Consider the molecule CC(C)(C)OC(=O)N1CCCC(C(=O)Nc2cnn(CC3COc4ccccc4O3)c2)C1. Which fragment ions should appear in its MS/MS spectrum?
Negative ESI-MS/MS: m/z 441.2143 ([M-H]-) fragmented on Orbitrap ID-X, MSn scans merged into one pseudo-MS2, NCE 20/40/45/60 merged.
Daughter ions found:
30-100%:
109.0294	341.1617	441.2145
5-30%:
93.0456	108.0214	204.1139	219.0886
0-5%:
91.0189
